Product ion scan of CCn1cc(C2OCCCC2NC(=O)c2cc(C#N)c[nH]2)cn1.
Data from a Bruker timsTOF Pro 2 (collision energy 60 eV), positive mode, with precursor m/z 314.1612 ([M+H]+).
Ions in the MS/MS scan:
(69.045, 121) (C3H5N2+), (80.050, 117) (C5H6N+), (81.045, 772) (C4H5N2+), (83.049, 547) (C5H7O+), (91.029, 218) (C5H3N2+), (95.025, 107) (C4H3N2O+), (95.061, 254) (C5H7N2+), (97.077, 97) (C5H9N2+), (105.045, 87) (C6H5N2+), (106.065, 92) (C7H8N+), (109.077, 1000) (C6H9N2+), (119.025, 234) (C6H3N2O+), (123.093, 298) (C7H11N2+), (133.076, 108) (C8H9N2+), (137.096, 87), (151.087, 106) (C8H11N2O+)
CCS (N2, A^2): 182.9
